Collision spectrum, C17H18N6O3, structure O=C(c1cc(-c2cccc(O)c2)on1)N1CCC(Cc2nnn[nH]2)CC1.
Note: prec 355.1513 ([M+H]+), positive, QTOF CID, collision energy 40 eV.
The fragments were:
80.049;11 = C5H6N+
82.065;42 = C5H8N+
107.049;22 = C7H7O+
121.029;64
132.045;14 = C8H6NO+
146.060;11 = C9H8NO+
160.040;14 = C9H6NO2+
188.035;100 = C10H6NO3+
